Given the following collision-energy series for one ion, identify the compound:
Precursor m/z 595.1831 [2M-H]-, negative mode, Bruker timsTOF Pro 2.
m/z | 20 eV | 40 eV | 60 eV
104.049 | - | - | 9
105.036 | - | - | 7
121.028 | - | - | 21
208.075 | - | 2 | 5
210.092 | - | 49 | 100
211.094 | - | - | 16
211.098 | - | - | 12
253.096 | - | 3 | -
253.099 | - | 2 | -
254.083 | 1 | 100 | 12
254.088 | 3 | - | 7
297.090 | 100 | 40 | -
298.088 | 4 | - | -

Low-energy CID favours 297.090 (C16H13N2O4-), whereas high-energy CID favours 210.092 (C14H12NO-).
1. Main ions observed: 297.090 C16H13N2O4-; 254.083 C15H12NO3-; 210.092 C14H12NO-; 121.028 C7H5O2-
2. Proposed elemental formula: C16H14N2O4
3. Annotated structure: NC(=O)C(NC(=O)c1ccc(C(=O)O)cc1)c1ccccc1
4. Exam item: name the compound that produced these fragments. 4-{[carbamoyl(phenyl)methyl]carbamoyl}benzoic acid
